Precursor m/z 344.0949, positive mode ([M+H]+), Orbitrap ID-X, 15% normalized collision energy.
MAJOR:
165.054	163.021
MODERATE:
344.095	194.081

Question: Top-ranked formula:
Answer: C18H17NO4S
Question: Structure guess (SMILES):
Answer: c1cc(-c2csc(CNC(=O)c3cccc(OC)c3OC)c2)co1
